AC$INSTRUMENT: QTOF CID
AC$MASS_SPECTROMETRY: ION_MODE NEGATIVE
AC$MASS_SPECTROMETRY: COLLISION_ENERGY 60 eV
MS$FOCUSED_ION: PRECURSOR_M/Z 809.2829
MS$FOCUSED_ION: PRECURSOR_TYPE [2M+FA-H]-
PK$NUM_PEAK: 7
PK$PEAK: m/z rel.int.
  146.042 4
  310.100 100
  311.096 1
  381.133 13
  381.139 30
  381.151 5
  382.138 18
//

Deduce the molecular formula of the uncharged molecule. C20H19FN4O3
Degrees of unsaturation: 13
Candidate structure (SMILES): NC(=O)CCNC(=O)c1cccc(NC(=O)Cc2c[nH]c3ccc(F)cc23)c1
Identify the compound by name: 3-({3-[2-(5-fluoro-1H-indol-3-yl)acetamido]phenyl}formamido)propanamide
